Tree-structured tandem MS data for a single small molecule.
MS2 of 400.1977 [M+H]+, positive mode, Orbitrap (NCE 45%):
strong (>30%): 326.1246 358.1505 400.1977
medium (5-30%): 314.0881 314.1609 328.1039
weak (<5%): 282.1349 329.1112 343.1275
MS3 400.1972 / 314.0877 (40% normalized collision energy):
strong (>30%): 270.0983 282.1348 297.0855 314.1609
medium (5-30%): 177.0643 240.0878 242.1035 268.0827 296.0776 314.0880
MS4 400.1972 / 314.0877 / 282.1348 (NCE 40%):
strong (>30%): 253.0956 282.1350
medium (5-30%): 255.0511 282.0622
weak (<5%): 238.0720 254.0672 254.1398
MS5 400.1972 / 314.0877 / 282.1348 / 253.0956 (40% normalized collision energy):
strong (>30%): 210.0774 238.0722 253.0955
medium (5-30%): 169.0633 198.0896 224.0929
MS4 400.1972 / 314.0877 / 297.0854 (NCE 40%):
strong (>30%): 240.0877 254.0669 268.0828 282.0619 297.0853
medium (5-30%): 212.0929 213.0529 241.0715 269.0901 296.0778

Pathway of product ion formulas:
C20H26N5O4+, minus C6H14 gives C14H12N5O4+, minus HO gives C14H11N5O3+
Formula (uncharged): C20H25N5O4. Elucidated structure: CCC1C(=O)N(C)c2cnc(Nc3ccc(C(=O)O)cc3OC)nc2N1C(C)C.
